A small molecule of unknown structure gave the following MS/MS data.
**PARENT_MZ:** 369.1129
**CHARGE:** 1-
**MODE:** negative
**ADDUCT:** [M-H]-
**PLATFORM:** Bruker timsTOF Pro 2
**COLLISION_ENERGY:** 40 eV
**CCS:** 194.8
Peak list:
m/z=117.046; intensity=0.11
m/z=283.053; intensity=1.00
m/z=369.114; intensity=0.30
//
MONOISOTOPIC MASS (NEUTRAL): 370.1197
Precursor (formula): C19H18ClN4O2-
What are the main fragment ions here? 117.046 C7H5N2-
Suggest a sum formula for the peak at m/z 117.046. C7H5N2-
Precursor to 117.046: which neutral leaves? C12H13ClN2O2
Q: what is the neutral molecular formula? C19H19ClN4O2
Total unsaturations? 12
Structural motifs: amide, tertiary amine, benzene ring, morpholine, pyrazole, aryl chloride
Give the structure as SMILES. O=C(Nc1ccc(CN2CCOCC2)c(Cl)c1)c1cccc2cn[nH]c12
Record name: N-{3-chloro-4-[(morpholin-4-yl)methyl]phenyl}-1H-indazole-7-carboxamide
